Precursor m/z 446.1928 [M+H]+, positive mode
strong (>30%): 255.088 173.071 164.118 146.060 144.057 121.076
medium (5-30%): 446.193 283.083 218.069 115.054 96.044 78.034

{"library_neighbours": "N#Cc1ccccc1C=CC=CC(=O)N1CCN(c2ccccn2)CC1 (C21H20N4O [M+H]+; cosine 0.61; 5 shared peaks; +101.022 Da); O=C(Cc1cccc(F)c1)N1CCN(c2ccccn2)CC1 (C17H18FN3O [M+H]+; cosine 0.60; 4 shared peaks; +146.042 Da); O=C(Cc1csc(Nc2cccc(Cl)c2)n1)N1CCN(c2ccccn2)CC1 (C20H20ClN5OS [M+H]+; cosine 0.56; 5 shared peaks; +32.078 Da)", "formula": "C23H23N7O3", "fragments": "255.088 C13H11N4O2+, 173.071 C10H9N2O+, 121.076 C7H9N2+", "smiles": "COc1ccc(-c2cc3c(=O)n(CC(=O)N4CCN(c5ccccn5)CC4)ncn3n2)cc1", "instrument": "Orbitrap ID-X, MSn scans merged into one pseudo-MS2", "collision_energy": "NCE 20/30/40/60 merged"}
